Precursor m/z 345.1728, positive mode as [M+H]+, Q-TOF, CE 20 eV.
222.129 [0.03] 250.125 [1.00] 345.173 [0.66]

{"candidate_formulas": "C19H25N2O2P (+0.5 ppm), C18H21FN4O2 (+1.9 ppm), C17H25FO6 (+5.8 ppm), C12H26ClFN4O4 (+8.3 ppm); 56 CHNOPSFCl formulas within 10 ppm", "formula": "C18H21FN4O2", "rdbe": "10", "smiles": "O=C(Nc1ncccn1)C1CCN(CCOc2cccc(F)c2)CC1"}
